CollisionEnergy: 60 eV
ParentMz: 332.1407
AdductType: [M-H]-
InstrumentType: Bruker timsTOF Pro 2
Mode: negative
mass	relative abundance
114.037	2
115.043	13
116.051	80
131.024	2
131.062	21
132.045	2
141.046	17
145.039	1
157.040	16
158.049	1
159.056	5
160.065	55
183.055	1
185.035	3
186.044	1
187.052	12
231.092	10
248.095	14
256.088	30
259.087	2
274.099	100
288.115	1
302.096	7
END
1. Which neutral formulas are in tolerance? C20H19N3O2 (+0.7 ppm), C17H20FN3O3 (-2.7 ppm), C10H25FN3O6P (+4.4 ppm), C16H15N9 (+8.8 ppm), C8H16F5N9 (+9.3 ppm); 47 CHNOPSFCl formulas within 10 ppm
2. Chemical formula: C20H19N3O2
3. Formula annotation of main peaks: 274.099 C17H12N3O-, 256.088 C17H10N3-, 160.065 C9H8N2O-, 131.062 C8H7N2-, 116.051 C8H6N-
4. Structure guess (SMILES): C(C)N1C(=O)CCc2cc(NC(=O)c3cccc4cc[nH]c34)ccc21
